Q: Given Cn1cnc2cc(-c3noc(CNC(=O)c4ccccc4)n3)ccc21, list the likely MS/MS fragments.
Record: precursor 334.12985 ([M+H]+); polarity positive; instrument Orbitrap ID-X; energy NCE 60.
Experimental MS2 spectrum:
# Small (up to 5%)
95.04894 132.06812
# Medium (5 to 30%)
105.03326 117.04452 173.08225 174.06625
# Large (over 30%)
158.07114
